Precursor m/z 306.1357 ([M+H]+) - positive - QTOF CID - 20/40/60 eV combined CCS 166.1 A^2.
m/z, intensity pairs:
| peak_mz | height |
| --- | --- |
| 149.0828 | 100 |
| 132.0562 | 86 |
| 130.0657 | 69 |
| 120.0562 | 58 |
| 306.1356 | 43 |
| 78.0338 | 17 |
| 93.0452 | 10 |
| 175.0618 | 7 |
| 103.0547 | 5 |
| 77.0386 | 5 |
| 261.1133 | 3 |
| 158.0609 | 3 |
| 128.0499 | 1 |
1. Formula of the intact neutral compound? C17H15N5O
2. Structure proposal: n1nc(CNC(=O)Cc2c[nH]c3ccccc23)n2ccccc12
3. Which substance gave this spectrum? 2-(1H-indol-3-yl)-N-({[1,2,4]triazolo[4,3-a]pyridin-3-yl}methyl)acetamide
